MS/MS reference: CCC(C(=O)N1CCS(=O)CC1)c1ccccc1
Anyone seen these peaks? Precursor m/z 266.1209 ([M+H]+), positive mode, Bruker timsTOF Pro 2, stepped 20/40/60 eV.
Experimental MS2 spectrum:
| m/z | rel. int. | ion |
|---|---|---|
| 91.055 | 100 | C7H7+ |
| 102.038 | 2 | C4H8NS+ |
| 119.086 | 34 | C9H11+ |
| 120.049 | 54 | C4H10NOS+ |
| 266.122 | 6 | C14H20NO2S+ |
CCS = 158.9
